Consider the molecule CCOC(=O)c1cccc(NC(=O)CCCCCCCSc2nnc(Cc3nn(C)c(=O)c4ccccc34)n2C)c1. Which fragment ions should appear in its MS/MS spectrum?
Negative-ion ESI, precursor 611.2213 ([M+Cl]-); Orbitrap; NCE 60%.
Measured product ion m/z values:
MEDIUM [5–30 %]: m/z 164.071 / 254.104 [C13H12N5O-] / 270.044 / 298.076
TALL [> 30 %]: m/z 57.975 / 284.060 / 285.068 / 286.076
